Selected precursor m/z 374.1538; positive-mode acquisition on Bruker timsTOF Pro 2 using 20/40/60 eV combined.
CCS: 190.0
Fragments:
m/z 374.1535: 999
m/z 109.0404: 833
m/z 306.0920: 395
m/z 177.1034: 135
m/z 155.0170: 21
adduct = [M+H]+
formula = C19H23N3O3S
smiles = Cc1c(C(=O)N2CCS(=O)(=O)c3ccccc3C2)cnn1C1CCCC1
